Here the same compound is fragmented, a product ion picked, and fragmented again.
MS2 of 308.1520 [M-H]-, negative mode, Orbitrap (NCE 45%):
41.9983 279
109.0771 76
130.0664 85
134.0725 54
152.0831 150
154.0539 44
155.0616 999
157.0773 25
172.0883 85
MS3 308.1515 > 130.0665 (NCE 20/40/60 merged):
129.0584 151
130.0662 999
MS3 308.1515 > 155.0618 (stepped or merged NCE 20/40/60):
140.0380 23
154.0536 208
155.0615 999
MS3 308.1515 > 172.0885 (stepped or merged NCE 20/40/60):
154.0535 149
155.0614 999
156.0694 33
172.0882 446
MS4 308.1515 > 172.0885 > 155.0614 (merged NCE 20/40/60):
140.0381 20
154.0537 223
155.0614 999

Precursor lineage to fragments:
C17H18N5O- -(C8H10N4O)-> C9H8N-
C17H18N5O- -(C7H11N3O)-> C10H7N2-
C17H18N5O- -(C7H8N2O)-> C10H10N3- -(H3N)-> C10H7N2-
Which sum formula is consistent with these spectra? C17H19N5O. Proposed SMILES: Cc1[nH]c2ccccc2c1C=NNC(=O)c1cc(C(C)C)[nH]n1.
